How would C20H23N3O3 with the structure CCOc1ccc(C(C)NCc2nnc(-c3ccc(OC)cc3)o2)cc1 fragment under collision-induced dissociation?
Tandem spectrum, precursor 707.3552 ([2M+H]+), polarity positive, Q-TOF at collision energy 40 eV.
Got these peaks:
strong (30-100%) at m/z 149.0967 [C10H13O+].
medium (5-30%) at m/z 121.0652 [C8H9O+], 206.0933 [C10H12N3O2+].
weak (0-5%) at m/z 177.0670 [C9H9N2O2+], 189.0673 [C10H9N2O2+], 354.1811 [C20H24N3O3+].
Collision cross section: 273.5
